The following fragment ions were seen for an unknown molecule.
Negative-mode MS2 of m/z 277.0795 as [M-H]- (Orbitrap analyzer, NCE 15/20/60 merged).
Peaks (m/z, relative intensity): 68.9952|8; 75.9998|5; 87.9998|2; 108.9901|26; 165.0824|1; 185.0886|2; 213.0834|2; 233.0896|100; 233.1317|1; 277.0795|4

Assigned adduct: [M-H]-. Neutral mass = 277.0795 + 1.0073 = 278.0868 Da.
Got 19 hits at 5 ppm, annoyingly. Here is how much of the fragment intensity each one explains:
C6H14ClF3N6O -0.7 ppm, 30%
C9H10N8O3 -2.9 ppm, 67%
C11H13F3N2O3 -3.8 ppm, 99%
C9H10N8O3 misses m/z 68.9952; C11H13F3N2O3 gets it as CF3-.
Formula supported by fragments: C11H13F3N2O3, -3.8 ppm, RDBE 5.
The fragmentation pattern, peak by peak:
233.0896 C10H12F3N2O-, loss of carbon dioxide (CO2)
68.9952 CF3-, loss of C10H12N2O3
Give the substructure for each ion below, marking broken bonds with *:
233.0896 *c1oc(N2CCCC(C)C2)nc1C(F)(F)F
68.9952 *C(F)(F)F
The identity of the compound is CC1CCCN(c2nc(C(F)(F)F)c(C(=O)O)o2)C1, formula C11H13F3N2O3.
